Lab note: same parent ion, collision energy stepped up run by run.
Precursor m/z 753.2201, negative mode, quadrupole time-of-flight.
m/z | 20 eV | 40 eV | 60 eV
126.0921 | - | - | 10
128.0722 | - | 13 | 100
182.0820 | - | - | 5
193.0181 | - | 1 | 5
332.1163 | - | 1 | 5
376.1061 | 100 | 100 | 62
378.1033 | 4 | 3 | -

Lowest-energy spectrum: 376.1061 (C18H19ClN3O4-) on top. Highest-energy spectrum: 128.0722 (C6H10NO2-) on top.
Adduct: [2M-H]-
Fragments: 376.1061 C18H19ClN3O4-; 128.0722 C6H10NO2-; 126.0921 C7H12NO-
Formula: C18H20ClN3O4
Smiles: n1oc(CCCC(=O)N2CCCC(C(=O)O)C2)nc1-c1ccc(Cl)cc1
